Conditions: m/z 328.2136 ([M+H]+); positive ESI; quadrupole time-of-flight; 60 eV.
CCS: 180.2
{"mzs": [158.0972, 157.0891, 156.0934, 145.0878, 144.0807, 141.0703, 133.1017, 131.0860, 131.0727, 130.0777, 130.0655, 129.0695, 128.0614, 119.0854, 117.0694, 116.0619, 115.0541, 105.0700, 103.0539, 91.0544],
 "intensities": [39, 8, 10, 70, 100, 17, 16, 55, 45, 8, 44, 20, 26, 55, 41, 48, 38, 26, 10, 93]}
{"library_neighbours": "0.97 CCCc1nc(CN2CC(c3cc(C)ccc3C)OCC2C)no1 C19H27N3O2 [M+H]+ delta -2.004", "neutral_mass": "327.2059", "candidate_formulas": "C18H25N5O (+1.3 ppm), C18H33NS2 (+2.7 ppm), C10H29N7O3S (+3.3 ppm), C13H31FN3O3P (-7.3 ppm), C14H31ClFN3O2 (-7.8 ppm); 18 CHNOPSFCl formulas within 10 ppm", "formula": "C18H25N5O", "precursor_ion": "C18H26N5O+", "fragments": "145.0878 C10H11N+; 144.0807 C10H10N+; 131.0860 C10H11+; 119.0854 C9H11+; 91.0544 C7H7+", "diagnostic_ions": "91.0544 = benzyl/tropylium", "name": "4-[(1-cyclopropyl-1H-1,2,3,4-tetrazol-5-yl)methyl]-2-(2,5-dimethylphenyl)-5-methylmorpholine", "smiles": "Cc1ccc(C)c(C2CN(Cc3nnnn3C3CC3)C(C)CO2)c1"}
